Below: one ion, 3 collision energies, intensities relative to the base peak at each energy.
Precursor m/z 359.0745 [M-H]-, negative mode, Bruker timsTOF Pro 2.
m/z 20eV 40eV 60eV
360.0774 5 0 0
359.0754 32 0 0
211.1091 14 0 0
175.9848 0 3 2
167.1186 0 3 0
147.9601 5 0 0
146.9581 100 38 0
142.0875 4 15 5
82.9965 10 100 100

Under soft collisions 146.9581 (C4H3O2S2-) leads; under hard collisions 82.9965 (C4H3S-) leads.
- Key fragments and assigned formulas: 211.1091 C10H15N2O3-; 146.9581 C4H3O2S2-; 142.0875 C7H12NO2-; 82.9965 C4H3S-
- Write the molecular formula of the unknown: C14H20N2O5S2
- Identify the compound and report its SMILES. CN(CC(=O)NC1(C(=O)O)CCCCC1)S(=O)(=O)c1cccs1
